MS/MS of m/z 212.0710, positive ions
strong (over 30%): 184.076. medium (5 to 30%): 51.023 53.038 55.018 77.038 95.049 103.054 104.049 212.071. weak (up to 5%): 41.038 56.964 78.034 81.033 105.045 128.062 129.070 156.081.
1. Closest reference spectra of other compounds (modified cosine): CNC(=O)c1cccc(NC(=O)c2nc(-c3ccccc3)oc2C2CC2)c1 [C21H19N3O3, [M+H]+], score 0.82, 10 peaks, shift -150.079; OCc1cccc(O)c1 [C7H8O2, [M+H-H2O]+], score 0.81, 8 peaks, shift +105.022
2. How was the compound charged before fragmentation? [M+H-H2O]+
3. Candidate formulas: C5H13ClFN5O2 (+0.5 ppm), C13H11NO3 (+1.7 ppm), C8H14F3NOS (-2.3 ppm), C10H12FNO4 (-3.3 ppm); 8 CHNOPSFCl formulas within 5 ppm
4. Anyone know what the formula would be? C13H11NO3
5. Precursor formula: C13H10NO2+
6. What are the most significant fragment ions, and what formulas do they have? 184.076 C12H10NO+; 77.038 C6H5+
7. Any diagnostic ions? 77.038 = phenyl
8. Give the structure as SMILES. O=C(O)c1nc(-c2ccccc2)oc1C1CC1
9. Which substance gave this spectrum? 5-CYCLOPROPYL-2-PHENYL-1,3-OXAZOLE-4-CARBOXYLIC ACID
10. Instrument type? Orbitrap ID-X, MSn scans merged into one pseudo-MS2
11. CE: merged NCE 20/30/40/60
